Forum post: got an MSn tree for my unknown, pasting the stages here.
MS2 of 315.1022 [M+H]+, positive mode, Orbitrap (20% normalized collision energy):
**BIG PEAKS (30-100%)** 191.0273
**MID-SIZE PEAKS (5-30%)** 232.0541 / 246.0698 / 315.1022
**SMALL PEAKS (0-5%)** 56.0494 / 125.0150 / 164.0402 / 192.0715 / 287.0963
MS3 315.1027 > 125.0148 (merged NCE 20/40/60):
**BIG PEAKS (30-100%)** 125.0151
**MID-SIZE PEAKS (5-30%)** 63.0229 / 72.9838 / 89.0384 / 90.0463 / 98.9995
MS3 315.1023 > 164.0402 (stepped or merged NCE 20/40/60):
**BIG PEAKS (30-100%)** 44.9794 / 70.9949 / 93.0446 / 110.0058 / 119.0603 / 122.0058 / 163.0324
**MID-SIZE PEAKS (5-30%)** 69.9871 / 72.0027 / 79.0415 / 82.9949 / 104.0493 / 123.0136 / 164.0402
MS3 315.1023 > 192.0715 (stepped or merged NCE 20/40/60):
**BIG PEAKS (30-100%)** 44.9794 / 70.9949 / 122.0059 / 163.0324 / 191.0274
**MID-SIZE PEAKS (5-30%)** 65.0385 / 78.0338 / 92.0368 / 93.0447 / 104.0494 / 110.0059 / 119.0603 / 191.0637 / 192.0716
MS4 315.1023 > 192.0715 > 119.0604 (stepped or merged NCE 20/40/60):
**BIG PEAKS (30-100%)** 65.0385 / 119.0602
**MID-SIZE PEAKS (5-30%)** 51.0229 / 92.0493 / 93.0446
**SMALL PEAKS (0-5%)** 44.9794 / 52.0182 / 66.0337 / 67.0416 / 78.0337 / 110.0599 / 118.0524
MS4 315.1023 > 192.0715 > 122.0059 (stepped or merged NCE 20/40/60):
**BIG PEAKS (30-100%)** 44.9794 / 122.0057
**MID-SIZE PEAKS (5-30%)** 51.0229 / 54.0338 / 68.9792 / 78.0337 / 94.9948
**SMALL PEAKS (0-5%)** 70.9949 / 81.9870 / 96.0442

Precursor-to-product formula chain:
C14H15N6OS+ -(C6H7N4O)-> C8H8N2S+
Deduce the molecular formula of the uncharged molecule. C14H14N6OS
Proposed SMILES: Cc1nc(-n2cccc2)sc1C(=O)N1CC(n2ccnn2)C1
